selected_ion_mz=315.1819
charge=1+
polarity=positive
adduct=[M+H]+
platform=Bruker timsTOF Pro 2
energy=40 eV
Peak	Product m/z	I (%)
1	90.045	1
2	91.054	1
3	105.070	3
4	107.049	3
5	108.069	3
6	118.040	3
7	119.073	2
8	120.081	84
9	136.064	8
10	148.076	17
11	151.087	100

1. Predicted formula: C17H22N4O2
2. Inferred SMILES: CNC(=O)c1ccc(CNC(=O)c2cc(C(C)C)n(C)n2)cc1
